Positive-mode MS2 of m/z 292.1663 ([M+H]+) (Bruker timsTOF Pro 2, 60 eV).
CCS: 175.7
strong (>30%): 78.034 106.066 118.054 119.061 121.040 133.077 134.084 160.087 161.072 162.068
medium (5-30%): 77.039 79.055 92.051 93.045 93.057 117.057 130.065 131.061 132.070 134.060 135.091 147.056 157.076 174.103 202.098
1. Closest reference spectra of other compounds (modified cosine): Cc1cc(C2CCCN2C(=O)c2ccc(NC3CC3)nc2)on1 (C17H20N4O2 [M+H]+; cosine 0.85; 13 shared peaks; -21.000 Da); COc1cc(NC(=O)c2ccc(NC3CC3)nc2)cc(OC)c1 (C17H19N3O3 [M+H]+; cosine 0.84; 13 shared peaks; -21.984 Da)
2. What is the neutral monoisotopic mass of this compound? 291.1583
3. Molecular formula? C15H21N3O3
4. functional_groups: ester, amide, methoxy, pyridine
5. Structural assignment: c1(NC2CC2)ccc(C(=O)NC(C)(CC)C(=O)OC)cn1
